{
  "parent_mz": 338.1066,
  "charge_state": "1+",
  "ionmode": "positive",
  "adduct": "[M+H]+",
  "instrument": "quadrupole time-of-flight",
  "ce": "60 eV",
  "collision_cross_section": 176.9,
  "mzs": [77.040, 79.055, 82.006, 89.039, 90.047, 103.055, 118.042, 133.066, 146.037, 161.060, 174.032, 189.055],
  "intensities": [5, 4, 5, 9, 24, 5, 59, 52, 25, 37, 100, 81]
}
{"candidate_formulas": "C16H17ClFN3O2 (0.0 ppm), C16H19NO5S (+2.8 ppm), C9H13F6N5O2 (+5.9 ppm); 72 CHNOPSFCl formulas within 10 ppm", "formula": "C16H19NO5S", "fragments": "189.055 C11H9O3+, 161.060 C10H9O2+, 146.037 C9H6O2+, 133.066 C9H9O+, 118.042 C8H6O+, 103.055 C8H7+, 77.040 C6H5+", "diagnostic_ions": "77.040 = phenyl", "smiles": "COc1ccc2oc(C)c(C(=O)NC3(C)CCS(=O)(=O)C3)c2c1"}
